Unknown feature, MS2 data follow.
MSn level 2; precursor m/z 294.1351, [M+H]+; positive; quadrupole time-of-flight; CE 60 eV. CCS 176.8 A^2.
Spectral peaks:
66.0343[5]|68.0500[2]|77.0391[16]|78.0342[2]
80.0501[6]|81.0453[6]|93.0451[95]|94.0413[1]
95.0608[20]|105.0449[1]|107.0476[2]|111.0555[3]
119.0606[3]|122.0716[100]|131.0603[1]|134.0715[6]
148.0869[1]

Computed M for [M+H]+: 294.1351 - 1.0073 = 293.1278
formula_candidates=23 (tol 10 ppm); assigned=C16H15N5O; error=+0.6 ppm; rdbe=12
Taking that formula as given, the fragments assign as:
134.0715 C7H8N3+, loss of C9H8N2O
122.0716 C6H8N3+, loss of C10H8N2O
119.0606 C7H7N2+, loss of C9H9N3O
111.0555 C5H7N2O+, loss of C11H9N3
95.0608 C5H7N2+, loss of C11H9N3O
93.0451 C5H5N2+, loss of C11H11N3O
81.0453 C4H5N2+, loss of C12H11N3O
77.0391 C6H5+, loss of C10H11N5O; phenyl
Name: 5-methyl-2-[3-(3-phenyl-1,2,4-oxadiazol-5-yl)azetidin-1-yl]pyrimidine; Formula: C16H15N5O; SMILES: Cc1cnc(N2CC(c3nc(-c4ccccc4)no3)C2)nc1
